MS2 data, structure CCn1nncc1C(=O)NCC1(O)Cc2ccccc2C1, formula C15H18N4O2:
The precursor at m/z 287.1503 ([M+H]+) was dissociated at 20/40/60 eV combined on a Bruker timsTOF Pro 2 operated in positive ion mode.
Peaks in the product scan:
287.151 <100> C15H19N4O2+
129.070 <75> C10H9+
128.062 <30> C10H8+
153.077 <17> C6H9N4O+
269.140 <16> C15H17N4O+
127.055 <12> C10H7+
96.020 <10> C3H2N3O+
125.046 <10> C4H5N4O+
168.081 <4>
70.041 <4> C2H4N3+
